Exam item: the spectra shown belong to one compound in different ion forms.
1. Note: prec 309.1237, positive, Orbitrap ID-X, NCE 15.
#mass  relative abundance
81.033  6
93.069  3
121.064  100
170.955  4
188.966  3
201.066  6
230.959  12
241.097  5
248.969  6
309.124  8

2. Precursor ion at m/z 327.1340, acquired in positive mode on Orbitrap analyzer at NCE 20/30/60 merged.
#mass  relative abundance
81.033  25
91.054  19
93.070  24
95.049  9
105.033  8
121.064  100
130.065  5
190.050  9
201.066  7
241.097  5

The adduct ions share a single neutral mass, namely 326.1270 from 309.1237 as [M+H-H2O]+, 326.1267 from 327.1340 as [M+H]+.
formula	C18H18N2O4
fragments	from the [M+H]+ precursor, 121.064 C8H9O+; 95.049 C6H7O+; 93.070 C7H9+; 91.054 C7H7+; 81.033 C5H5O+
smiles	CC(O)(CNC(=O)c1cc(-c2ccccc2)on1)Cc1ccco1
